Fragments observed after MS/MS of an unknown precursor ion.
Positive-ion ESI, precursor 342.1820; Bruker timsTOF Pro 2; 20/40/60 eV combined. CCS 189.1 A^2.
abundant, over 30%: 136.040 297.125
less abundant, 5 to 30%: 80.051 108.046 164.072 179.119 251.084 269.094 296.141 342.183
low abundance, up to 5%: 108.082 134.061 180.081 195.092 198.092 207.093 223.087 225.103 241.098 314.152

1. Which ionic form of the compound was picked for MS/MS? [M+H]+
2. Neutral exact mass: 341.1739
3. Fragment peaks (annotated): 297.125 C17H17N2O3+; 164.072 C9H10NO2+; 136.040 C7H6NO2+
4. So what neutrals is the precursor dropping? C2H7N (dimethylamine or ethylamine) to 297.125
5. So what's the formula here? C19H23N3O3
6. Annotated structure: CCNC(=O)c1ccc(C)c(NC(=O)c2ccc(C)nc2OCC)c1
